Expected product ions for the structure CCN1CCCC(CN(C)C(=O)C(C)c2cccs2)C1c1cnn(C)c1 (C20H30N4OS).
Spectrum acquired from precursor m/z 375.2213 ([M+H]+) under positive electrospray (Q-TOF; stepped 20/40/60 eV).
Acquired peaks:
short (0-5%): 94.065 [C6H8N+] 108.081 [C7H10N+] 110.097 [C7H12N+] 119.062 [C7H7N2+] 120.069 [C7H8N2+] 163.124 [C10H15N2+]
medium (5-30%): 111.027 [C6H7S+] 124.113 [C8H14N+] 149.108 [C9H13N2+] 161.108 [C10H13N2+] 192.150 [C11H18N3+]
tall (30-100%): 95.061 [C5H7N2+] 135.092 [C8H11N2+] 206.166 [C12H20N3+] 375.222 [C20H31N4OS+]
